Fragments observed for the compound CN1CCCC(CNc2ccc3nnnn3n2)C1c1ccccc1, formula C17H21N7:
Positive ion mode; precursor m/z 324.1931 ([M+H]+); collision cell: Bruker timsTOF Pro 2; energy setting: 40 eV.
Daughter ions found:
MZ:
91.0543 96.0807 115.0545 117.0697 120.0814 121.0514 128.0609 129.0702 131.0859 154.0670 158.0969 168.0813 186.1277 195.0930 223.0980
int:
999 195 241 347 219 144 187 545 612 333 258 395 337 572 148
label:
[C7H7+] [C6H10N+] [C9H7+] [C9H9+] [C8H10N+] - [C10H8+] [C10H9+] [C10H11+] - [C11H12N+] [C12H10N+] [C13H16N+] - -
